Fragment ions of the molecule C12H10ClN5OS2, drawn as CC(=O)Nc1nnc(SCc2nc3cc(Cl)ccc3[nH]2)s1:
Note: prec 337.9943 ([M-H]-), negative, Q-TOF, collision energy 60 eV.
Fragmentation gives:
72.9864/2.2
83.0248/94.8
89.9477/66.3
130.9621/55.3
131.9695/100.0
173.9793/2.7
194.9773/2.1
